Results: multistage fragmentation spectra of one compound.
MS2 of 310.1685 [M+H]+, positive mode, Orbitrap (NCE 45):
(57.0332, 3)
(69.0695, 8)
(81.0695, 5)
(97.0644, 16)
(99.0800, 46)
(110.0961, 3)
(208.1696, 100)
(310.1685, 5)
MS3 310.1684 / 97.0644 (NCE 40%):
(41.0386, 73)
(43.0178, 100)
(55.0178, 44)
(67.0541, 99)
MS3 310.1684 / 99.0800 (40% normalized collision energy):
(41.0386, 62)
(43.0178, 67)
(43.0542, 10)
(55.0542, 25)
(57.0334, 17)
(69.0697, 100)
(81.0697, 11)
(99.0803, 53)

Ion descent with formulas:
C16H25ClN3O+, minus C10H16ClN3 gives C6H9O+
C16H25ClN3O+, minus C10H14ClN3 gives C6H11O+
{"formula": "C16H24ClN3O", "smiles": "Clc1cnn(C2CC3CCC(C2)N3CC2CCOCC2)c1"}
